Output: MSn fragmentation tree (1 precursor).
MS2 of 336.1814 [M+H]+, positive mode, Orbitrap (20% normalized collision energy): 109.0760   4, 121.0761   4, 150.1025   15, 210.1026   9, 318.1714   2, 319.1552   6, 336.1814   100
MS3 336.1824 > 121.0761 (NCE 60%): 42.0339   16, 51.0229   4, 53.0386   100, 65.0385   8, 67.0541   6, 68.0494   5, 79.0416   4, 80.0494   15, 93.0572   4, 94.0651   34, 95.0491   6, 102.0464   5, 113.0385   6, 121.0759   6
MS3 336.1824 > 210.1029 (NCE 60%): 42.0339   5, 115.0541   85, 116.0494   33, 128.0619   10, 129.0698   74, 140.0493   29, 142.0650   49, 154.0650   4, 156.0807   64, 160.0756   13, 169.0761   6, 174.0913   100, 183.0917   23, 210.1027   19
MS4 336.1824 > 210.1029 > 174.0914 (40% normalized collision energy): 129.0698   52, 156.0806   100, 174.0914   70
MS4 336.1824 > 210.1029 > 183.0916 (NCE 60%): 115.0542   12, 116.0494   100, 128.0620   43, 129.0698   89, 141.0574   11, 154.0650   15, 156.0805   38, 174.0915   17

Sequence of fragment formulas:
C19H22N5O+ -(C12H13N3O)-> C7H9N2+
C19H22N5O+ -(C6H10N2O)-> C13H12N3+ -(CHN)-> C12H11N2+
{"formula": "C19H21N5O", "smiles": "Cc1cc(C(=O)N2CC(N)C(c3cn(C)cn3)C2)nc2ccccc12"}
